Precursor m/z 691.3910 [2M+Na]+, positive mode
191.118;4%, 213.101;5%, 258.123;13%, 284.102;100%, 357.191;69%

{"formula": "C17H26N4O3", "precursor_ion": "C34H52N8NaO6+", "groups": "amide; imide; aniline nitrogen; urea; benzene ring", "smiles": "Cc1cccc(N(CCC(N)=O)CC(=O)NC(=O)NC(C)(C)C)c1", "instrument": "Bruker timsTOF Pro 2", "collision_energy": "40 eV", "ccs": "270.5"}
